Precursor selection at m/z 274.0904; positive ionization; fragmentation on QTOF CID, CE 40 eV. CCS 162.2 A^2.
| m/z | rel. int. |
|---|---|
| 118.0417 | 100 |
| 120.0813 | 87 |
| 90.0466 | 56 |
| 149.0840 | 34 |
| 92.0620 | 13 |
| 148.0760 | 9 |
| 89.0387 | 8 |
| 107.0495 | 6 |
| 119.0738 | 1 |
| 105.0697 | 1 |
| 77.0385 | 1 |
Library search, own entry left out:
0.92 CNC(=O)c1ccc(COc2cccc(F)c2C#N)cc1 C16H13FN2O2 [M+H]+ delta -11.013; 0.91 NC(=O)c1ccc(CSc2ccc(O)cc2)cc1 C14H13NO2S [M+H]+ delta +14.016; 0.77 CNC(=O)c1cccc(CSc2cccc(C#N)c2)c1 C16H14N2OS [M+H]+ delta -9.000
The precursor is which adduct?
[M+H]+
What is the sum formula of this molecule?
C15H15NO2S
Write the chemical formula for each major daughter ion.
149.0840 C9H11NO+; 148.0760 C9H10NO+; 120.0813 C8H10N+; 118.0417 C8H6O+; 107.0495 C7H7O+; 92.0620 C7H8+; 90.0466 C7H6+; 89.0387 C7H5+
Degrees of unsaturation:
9
Which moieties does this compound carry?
amide, phenol, thioether, benzene ring
Compound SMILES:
C(Sc1ccccc1O)c1ccc(C(=O)NC)cc1
Compound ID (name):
4-{[(2-hydroxyphenyl)sulfanyl]methyl}-N-methylbenzamide
